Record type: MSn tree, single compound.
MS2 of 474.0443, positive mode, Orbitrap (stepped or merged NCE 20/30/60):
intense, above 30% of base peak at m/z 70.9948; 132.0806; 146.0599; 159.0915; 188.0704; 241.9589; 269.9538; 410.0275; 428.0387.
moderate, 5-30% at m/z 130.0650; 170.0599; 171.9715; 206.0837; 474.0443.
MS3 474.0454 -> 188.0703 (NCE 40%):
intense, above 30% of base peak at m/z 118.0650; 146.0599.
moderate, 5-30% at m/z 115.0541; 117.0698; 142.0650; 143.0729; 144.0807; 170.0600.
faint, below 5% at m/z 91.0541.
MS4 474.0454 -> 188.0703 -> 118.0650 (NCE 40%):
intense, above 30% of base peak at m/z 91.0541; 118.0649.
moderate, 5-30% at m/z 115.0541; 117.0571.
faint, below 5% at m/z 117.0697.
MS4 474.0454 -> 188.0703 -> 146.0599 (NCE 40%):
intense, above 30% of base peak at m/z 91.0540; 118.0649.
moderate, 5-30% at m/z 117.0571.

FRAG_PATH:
C22H18Cl2N3O3S+ -(C11H8Cl2N2OS)-> C11H10NO2+ -(C3H2O2)-> C8H8N+
C22H18Cl2N3O3S+ -(C11H8Cl2N2OS)-> C11H10NO2+ -(C2H2O)-> C9H8NO+
1. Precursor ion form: [M+H]+
2. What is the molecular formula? C22H17Cl2N3O3S
3. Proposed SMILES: O=C(Cc1csc(-c2c(Cl)cccc2Cl)n1)NC(Cc1c[nH]c2ccccc12)C(=O)O
